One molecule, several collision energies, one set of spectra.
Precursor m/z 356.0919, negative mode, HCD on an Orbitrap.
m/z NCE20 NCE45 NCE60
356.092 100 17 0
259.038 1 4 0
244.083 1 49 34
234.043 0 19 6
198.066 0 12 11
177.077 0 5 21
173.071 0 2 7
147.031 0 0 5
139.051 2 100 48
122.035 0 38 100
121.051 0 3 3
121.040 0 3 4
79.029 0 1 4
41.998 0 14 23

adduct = [M-H]-
formula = C17H16ClN5O2
smiles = n1c(-n2nc(C)cc2NC(=O)c2ccccc2Cl)[nH]c(C)c(C)c1=O
